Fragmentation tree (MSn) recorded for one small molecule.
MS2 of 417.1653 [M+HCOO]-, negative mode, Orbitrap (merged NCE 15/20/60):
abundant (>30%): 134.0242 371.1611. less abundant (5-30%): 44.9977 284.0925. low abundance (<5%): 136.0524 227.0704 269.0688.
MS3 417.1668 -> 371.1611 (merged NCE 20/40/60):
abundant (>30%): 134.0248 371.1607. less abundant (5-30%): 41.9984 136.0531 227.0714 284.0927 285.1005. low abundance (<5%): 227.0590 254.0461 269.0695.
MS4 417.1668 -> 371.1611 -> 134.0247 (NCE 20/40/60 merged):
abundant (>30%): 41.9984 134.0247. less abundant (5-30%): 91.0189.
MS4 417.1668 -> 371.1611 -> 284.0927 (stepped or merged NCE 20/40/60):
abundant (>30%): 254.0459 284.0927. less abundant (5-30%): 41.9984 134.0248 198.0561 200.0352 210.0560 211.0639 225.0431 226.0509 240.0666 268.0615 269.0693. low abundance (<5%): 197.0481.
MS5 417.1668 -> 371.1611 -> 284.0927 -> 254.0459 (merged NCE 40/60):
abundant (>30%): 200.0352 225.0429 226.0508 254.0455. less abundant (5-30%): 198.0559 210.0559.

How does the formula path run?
C21H25N2O7- -(CH2O2)-> C20H23N2O5- -(C13H19NO3)-> C7H4NO2-
C21H25N2O7- -(CH2O2)-> C20H23N2O5- -(C4H9NO)-> C16H14NO4- -(C2H6)-> C14H8NO4-
1. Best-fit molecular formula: C20H24N2O5
2. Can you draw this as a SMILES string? COc1cc(C(=O)Nc2cccc(OCC(=O)N(C)C)c2)cc(OC)c1C
